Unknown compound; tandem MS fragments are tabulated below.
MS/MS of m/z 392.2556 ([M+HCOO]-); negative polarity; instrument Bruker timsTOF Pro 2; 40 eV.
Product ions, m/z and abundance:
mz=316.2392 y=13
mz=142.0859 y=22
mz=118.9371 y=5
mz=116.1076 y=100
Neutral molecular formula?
C20H33N3O2
Please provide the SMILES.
CC(C)C(C)(CO)NC(=O)NCC1CCN(Cc2ccccc2)CC1
